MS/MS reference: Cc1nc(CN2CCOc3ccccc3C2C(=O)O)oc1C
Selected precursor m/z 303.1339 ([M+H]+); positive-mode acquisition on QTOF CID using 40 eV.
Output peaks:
major (above 30% of base peak): 110.0608 [C6H8NO+]. moderate (5-30%): 148.0768 [C9H10NO+]	178.0873 [C10H12NO2+]. minor (below 5%): 133.0295 [C8H5O2+]	206.0822 [C11H12NO3+].
Ion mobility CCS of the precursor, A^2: 168.2
